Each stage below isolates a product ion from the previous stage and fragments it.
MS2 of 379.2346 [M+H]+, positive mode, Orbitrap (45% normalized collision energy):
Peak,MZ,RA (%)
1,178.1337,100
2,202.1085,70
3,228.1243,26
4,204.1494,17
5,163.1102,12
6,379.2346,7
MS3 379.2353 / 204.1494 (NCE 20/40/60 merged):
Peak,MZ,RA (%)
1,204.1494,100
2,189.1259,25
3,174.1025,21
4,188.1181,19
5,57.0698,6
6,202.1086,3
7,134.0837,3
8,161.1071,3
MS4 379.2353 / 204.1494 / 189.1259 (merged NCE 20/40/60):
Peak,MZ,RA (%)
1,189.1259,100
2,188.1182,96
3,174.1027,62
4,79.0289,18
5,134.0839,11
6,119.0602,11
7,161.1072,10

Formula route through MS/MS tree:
C20H27N8+, minus C8H9N5 gives C12H18N3+, minus CH3 gives C11H15N3+
FORMULA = C20H26N8
SMILES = Cc1ccn(-c2ccc(N3CCN(c4ccc(C(C)(C)C)nn4)CC3)nn2)n1
